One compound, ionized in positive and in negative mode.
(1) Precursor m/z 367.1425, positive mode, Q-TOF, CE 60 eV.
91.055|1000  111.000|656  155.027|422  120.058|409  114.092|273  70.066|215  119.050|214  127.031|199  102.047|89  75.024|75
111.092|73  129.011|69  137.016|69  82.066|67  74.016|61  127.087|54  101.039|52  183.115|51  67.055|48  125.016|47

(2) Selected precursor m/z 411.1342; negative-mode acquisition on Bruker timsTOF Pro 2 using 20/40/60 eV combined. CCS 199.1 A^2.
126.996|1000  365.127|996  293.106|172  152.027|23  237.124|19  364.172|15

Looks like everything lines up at 366.1352 from 367.1425 as [M+H]+; 366.1360 from 411.1342 as [M+HCOO]- neutral.
{"formula": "C18H23ClN2O4", "fragments": "from the [M+HCOO]- precursor, 365.127 C18H22ClN2O4-, 293.106 C15H18ClN2O2-, 126.996 C6H4ClO-", "smiles": "CC(Oc1ccccc1Cl)C(=O)NC1CCN(C2CCOCC2)C1=O"}
